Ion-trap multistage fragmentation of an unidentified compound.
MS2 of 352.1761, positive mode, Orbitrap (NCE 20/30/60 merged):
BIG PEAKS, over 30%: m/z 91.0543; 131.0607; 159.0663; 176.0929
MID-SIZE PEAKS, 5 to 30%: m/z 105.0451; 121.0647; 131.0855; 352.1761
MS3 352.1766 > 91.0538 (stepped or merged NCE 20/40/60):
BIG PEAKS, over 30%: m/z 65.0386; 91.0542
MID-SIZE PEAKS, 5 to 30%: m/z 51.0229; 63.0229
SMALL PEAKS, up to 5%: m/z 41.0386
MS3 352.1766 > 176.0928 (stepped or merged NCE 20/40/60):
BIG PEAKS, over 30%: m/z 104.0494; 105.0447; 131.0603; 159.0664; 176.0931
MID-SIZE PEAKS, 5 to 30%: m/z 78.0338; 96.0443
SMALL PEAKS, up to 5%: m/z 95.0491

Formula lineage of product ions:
C19H22N5O2+ -(C12H15N5O2)-> C7H7+
C19H22N5O2+ -(C11H12O2)-> C8H10N5+
{"adduct": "[M+H]+", "formula": "C19H21N5O2", "smiles": "CC(O)(CCc1ccccc1)C(=O)NCc1nc(-c2ccccn2)n[nH]1"}
